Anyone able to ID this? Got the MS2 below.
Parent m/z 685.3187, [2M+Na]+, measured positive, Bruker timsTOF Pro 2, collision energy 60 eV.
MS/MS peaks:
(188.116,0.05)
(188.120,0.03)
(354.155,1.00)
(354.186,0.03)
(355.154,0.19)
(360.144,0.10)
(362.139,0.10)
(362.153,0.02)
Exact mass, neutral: 331.1644
Precursor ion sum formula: C32H42N10NaO6+
Peak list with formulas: 188.116 C9H15N3Na+
Calculated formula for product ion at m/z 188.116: C9H15N3Na+
Formula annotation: C16H21N5O3
Hydrogen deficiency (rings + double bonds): 9
Substructures: amide, pyrrolidine, pyrazole, pyrimidine
Structure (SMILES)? O=C(Cn1ccc(=O)n(C)c1=O)N1CCCC1Cn1cc(C)cn1
